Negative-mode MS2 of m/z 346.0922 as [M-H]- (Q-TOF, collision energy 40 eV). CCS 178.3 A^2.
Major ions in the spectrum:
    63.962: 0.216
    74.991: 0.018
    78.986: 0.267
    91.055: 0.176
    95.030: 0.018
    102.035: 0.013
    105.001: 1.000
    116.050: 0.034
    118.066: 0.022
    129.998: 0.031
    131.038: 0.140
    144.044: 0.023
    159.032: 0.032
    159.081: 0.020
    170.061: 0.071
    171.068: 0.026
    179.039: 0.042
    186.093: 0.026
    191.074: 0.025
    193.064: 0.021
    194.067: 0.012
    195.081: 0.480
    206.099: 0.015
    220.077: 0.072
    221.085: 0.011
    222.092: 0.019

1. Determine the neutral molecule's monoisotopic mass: 347.0991
2. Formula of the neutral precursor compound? C18H18FNO3S
3. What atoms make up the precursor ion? C18H17FNO3S-
4. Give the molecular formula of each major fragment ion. 131.038 C8H5NO-; 105.001 C3H5O2S-; 91.055 C7H7-; 78.986 CH3O2S-; 63.962 O2S-
5. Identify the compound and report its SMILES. O=C(NC(Cc1ccccc1)c1ccccc1F)C1CCS1(=O)=O
6. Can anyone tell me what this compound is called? N-[1-(2-fluorophenyl)-2-phenylethyl]-1,1-dioxo-1lambda6-thietane-2-carboxamide
